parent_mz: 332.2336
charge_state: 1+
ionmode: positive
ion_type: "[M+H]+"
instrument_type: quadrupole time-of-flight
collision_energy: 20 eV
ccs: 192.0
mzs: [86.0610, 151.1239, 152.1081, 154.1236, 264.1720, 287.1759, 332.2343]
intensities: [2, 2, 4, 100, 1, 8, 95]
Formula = C19H29N3O2
Fragments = 287.1759 C17H23N2O2+, 154.1236 C9H16NO+, 152.1081 C9H14NO+
Smiles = CN(C)Cc1cccc(NC(=O)C2COCCN2CC2CCC2)c1
